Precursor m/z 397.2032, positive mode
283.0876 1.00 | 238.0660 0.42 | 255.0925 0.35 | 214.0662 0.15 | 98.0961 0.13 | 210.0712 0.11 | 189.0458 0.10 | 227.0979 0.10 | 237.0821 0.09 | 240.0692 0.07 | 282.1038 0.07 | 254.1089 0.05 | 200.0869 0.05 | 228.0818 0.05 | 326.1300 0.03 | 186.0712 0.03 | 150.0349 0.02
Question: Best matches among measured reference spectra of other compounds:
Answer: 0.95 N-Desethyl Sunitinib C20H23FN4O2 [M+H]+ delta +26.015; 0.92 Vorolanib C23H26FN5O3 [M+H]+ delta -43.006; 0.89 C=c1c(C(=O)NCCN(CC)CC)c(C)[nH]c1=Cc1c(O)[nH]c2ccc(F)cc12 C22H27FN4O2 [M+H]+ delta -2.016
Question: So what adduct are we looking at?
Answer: [M+H]+
Question: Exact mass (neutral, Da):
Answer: 396.1962
Question: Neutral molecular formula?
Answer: C22H25FN4O2
Question: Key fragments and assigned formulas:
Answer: 283.0876 C16H12FN2O2+, 255.0925 C15H12FN2O+, 240.0692 C14H9FN2O+, 238.0660 C15H9FNO+, 237.0821 C15H10FN2+, 227.0979 C14H12FN2+, 210.0712 C14H9FN+, 98.0961 C6H12N+
Question: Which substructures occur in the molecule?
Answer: amide, lactam, tertiary amine, benzene ring, pyrrolidine, aryl fluoride
Question: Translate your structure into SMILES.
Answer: Cc1[nH]c(C=C2C(=O)Nc3ccc(F)cc32)c(C)c1C(=O)NCCN1CCCC1
Question: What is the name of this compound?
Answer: Toceranib
Question: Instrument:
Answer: Orbitrap ID-X
Question: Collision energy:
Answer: 60% (normalized)
